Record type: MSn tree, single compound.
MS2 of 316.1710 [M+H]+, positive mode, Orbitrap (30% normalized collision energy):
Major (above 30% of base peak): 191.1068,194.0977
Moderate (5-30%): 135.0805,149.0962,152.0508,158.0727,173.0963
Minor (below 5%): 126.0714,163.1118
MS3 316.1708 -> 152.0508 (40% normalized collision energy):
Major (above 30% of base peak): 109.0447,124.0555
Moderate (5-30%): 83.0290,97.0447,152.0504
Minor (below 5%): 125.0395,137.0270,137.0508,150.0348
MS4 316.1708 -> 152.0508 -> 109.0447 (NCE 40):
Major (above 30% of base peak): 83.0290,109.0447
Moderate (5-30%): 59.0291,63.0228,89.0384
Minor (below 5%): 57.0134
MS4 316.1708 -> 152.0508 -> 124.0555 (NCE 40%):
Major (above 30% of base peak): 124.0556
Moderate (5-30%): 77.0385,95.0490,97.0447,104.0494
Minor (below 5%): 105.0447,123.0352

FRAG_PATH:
C19H23FNO2+ -(C11H16O)-> C8H7FNO+ -(CHNO)-> C7H6F+
C19H23FNO2+ -(C11H16O)-> C8H7FNO+ -(CO)-> C7H7FN+
Molecular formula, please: C19H22FNO2. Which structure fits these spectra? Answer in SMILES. COc1ccc(CCCC(=O)Nc2cccc(F)c2C)c(C)c1.
